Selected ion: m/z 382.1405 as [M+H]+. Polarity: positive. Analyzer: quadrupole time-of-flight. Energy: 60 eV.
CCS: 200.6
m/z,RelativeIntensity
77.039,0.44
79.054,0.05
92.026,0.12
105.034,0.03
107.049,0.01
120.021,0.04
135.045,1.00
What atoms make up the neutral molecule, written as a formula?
C20H19N3O5
Report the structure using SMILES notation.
C1(=O)c2cc(NC(=O)CCNC(=O)c3ccccc3OC)ccc2C(=O)N1C
